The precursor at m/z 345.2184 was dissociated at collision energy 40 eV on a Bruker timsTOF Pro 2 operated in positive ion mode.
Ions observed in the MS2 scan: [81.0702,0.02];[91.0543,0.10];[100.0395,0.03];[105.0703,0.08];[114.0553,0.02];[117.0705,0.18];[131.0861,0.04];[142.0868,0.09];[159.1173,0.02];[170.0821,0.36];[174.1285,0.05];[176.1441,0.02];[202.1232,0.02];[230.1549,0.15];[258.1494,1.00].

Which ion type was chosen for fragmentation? [M+H]+
Proposed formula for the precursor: C20H29N2O3+
Main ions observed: 258.1494 C16H20NO2+; 170.0821 C8H12NO3+; 117.0705 C9H9+
What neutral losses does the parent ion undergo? C4H9NO (morpholine) to 258.1494
Assigned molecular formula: C20H28N2O3
RDBE: 8
Which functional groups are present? amide; benzene ring; morpholine
Which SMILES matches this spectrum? O=C(CCC(=O)N1CCCC(c2ccccc2)CC1)N1CCOCC1
